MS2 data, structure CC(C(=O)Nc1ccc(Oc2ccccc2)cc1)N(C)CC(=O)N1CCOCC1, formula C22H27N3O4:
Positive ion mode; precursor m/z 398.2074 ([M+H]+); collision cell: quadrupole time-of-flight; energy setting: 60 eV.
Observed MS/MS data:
mz,intensity
70.065,999
72.081,107
100.076,253
114.092,119
119.073,217
147.068,106
185.129,374
198.092,860
